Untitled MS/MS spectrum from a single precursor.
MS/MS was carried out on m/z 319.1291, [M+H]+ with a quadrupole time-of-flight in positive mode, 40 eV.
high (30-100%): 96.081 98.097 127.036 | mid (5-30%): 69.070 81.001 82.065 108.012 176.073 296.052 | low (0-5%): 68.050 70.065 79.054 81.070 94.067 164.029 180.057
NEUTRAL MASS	318.1214
PRECURSOR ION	C14H21F2N2O2S+
FRAGMENTS	127.036 C7H5F2+, 98.097 C6H12N+, 96.081 C6H10N+
FORMULA	C14H20F2N2O2S
RDBE	5
GROUPS	secondary amine, sulfonamide, benzene ring, piperidine, aryl fluoride
SMILES	CC1CN(S(C)(=O)=O)CCC1NCc1cc(F)ccc1F
NAME	N-[(2,5-difluorophenyl)methyl]-1-methanesulfonyl-3-methylpiperidin-4-amine
